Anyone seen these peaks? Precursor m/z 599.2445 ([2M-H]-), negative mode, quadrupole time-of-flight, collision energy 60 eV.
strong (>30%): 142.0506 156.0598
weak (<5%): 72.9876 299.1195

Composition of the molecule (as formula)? C12H20N4O3S
Molecular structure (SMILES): C(C)(C)(C)c1nnc(NC(=O)NC2(CO)CCOC2)s1
